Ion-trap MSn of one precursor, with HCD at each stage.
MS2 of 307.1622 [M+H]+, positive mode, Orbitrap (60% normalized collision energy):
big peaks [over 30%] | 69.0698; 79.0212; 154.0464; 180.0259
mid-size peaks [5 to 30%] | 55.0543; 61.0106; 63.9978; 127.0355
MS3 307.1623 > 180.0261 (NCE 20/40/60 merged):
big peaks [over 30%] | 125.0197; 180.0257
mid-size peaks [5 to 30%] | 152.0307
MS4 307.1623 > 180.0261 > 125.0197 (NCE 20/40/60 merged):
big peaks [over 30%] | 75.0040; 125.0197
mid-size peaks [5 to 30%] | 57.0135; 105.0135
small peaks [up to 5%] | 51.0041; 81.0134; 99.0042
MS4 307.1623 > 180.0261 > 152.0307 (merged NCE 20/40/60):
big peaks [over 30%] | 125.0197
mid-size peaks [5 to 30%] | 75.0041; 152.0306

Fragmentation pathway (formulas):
C17H21F2N2O+ -(C8H17N)-> C9H4F2NO+ -(C2HNO)-> C7H3F2+
C17H21F2N2O+ -(C8H17N)-> C9H4F2NO+ -(CO)-> C8H4F2N+
1. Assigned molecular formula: C17H20F2N2O
2. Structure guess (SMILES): CC1(C)CCC(NC(=O)c2cc3c(F)cc(F)cc3[nH]2)CC1
